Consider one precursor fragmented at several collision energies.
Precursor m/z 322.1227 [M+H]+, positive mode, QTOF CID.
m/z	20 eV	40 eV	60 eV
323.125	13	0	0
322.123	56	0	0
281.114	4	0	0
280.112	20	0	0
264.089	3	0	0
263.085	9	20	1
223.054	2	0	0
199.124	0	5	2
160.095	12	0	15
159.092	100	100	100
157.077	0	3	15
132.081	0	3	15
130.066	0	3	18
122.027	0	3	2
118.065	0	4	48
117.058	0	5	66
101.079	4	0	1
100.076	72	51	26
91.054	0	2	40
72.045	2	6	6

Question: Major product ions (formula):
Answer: 280.112 C13H18N3O2S+, 263.085 C13H15N2O2S+, 159.092 C10H11N2+, 157.077 C10H9N2+, 100.076 C5H10NO+, 91.054 C7H7+
Question: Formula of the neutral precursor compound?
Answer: C15H19N3O3S
Question: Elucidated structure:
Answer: c1(C)ccccc1-n1ccnc1S(=O)(=O)CCCNC(C)=O
